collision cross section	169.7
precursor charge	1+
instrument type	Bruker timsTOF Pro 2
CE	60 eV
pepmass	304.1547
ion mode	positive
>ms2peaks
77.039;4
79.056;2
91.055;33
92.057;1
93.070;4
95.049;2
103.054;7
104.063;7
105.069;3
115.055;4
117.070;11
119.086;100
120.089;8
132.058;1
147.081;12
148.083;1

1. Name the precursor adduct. [M+H]+
2. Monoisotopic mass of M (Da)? 303.1471
3. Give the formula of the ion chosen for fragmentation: C17H22NO4+
4. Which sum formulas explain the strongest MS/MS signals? 147.081 C10H11O+; 119.086 C9H11+; 117.070 C9H9+; 115.055 C9H7+; 104.063 C8H8+; 103.054 C8H7+; 91.055 C7H7+; 77.039 C6H5+
5. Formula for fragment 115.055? C9H7+
6. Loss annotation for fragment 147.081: C7H11NO3
7. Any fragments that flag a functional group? 91.055 = benzyl/tropylium, 77.039 = phenyl
8. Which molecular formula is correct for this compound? C17H21NO4
9. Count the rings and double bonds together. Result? 8
10. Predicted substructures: carboxylic acid, amide, benzene ring
11. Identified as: 2-[1-(5,6-dimethyl-2,3-dihydro-1-benzofuran-3-amido)cyclobutyl]acetic acid
12. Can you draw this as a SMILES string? Cc1cc2c(cc1C)C(C(=O)NC1(CC(=O)O)CCC1)CO2
